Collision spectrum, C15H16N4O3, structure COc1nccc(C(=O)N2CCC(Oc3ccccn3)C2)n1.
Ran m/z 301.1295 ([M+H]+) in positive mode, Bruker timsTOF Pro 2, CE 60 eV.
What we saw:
66.0348 45 C4H4N+
78.0347 326 C5H4N+
81.0455 199 C4H5N2+
82.0297 261 C4H4NO+
96.0449 200 C5H6NO+
109.0403 999 C5H5N2O+
111.0557 28 C5H7N2O+
CCS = 162.1
